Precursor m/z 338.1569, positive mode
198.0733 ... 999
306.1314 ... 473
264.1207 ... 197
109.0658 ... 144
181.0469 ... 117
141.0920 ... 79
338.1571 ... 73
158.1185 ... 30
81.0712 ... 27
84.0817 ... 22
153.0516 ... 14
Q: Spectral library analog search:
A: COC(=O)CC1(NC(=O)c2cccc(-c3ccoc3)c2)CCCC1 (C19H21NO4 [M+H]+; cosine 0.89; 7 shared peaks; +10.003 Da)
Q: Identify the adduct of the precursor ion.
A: [M+H]+
Q: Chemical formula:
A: C18H21F2NO3
Q: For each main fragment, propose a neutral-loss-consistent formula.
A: 306.1314 C17H18F2NO2+; 264.1207 C15H16F2NO+; 198.0733 C10H10F2NO+; 181.0469 C10H7F2O+; 141.0920 C8H13O2+
Q: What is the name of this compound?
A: methyl 2-{1-[2-(2,5-difluorophenyl)cyclopropaneamido]cyclopentyl}acetate
Q: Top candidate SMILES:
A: COC(=O)CC1(NC(=O)C2CC2c2cc(F)ccc2F)CCCC1
Q: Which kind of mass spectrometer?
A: Bruker timsTOF Pro 2
Q: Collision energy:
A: 20 eV
Q: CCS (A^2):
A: 178.6
